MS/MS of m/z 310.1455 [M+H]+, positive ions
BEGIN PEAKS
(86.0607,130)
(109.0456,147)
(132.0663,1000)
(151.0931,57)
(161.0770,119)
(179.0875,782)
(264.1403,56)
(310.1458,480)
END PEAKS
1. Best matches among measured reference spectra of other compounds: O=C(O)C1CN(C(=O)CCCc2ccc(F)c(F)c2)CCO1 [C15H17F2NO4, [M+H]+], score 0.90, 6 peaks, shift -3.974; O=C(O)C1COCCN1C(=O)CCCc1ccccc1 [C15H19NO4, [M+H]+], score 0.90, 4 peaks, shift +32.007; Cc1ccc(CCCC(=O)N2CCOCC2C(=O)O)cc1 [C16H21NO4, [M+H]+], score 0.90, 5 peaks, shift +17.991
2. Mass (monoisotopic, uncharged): 309.1376
3. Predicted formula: C16H20FNO4
4. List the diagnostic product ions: 109.0456 = fluorobenzyl
5. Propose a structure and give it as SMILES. CC(CC(=O)N1CCOC(C(=O)O)C1)Cc1cccc(F)c1
6. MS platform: Bruker timsTOF Pro 2
7. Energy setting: 20 eV
8. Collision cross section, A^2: 165.0
